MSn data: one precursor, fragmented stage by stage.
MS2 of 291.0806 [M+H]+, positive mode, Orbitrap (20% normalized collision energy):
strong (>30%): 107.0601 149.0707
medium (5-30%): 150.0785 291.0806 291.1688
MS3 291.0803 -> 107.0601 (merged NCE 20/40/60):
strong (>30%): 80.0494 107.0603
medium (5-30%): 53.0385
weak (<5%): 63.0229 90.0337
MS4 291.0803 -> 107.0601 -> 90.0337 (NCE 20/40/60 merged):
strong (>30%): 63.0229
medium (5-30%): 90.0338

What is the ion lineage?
C14H15N2O3S+ -(C8H8O3S)-> C6H7N2+ -(H3N)-> C6H4N+
FORMULA	C14H14N2O3S
SMILES	CC(=O)Nc1ccc(NS(=O)(=O)c2ccccc2)cc1
NAME	N-{4-[(phenylsulfonyl)amino]phenyl}acetamide
